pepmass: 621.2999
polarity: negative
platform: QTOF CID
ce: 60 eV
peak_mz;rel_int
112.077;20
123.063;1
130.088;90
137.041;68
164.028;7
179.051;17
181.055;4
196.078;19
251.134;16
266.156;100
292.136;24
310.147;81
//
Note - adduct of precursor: [2M-H]-. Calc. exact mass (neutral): 311.1533. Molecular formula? C16H22FNO4. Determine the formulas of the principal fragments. 266.156 C15H21FNO2-, 137.041 C8H6FO-, 130.088 C6H12NO2-. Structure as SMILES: COc1ccc(CCC(=O)NC(C)(C)CCC(=O)O)cc1F.
